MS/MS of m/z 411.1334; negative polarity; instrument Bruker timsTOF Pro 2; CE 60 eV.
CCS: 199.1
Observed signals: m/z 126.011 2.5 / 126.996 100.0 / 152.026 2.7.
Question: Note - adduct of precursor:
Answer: [M+HCOO]-
Question: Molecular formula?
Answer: C18H23ClN2O4
Question: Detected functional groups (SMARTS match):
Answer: amide; lactam; benzene ring; aryl chloride
Question: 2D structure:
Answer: CC(Oc1ccccc1Cl)C(=O)NC1CCN(C2CCOCC2)C1=O
Question: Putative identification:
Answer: 2-(2-chlorophenoxy)-N-[1-(oxan-4-yl)-2-oxopyrrolidin-3-yl]propanamide
